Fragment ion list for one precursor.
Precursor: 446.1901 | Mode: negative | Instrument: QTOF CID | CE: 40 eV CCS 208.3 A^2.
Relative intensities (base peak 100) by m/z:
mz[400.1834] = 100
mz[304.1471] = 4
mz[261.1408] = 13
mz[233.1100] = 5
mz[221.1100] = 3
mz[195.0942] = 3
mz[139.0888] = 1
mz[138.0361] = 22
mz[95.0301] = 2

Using [M+HCOO]-, the arithmetic 446.1901 - 44.9982 gives 401.1919 Da for M.
formula_candidates=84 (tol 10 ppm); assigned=C22H25F2N3O2; error=+1.0 ppm; rdbe=11
Main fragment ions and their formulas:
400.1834 C22H24F2N3O2-, loss of formic acid from the adduct (CH2O2)
304.1471 C16H19FN3O2-, loss of C7H7FO2
261.1408 C15H18FN2O-, loss of C8H8FNO3
233.1100 C13H14FN2O-, loss of C10H12FNO3
138.0361 C7H5FNO-, loss of C16H21FN2O3
Structure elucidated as CC(NC(=O)CN1CCC(NC(=O)c2ccc(F)cc2)CC1)c1ccc(F)cc1; its formula is C22H25F2N3O2.
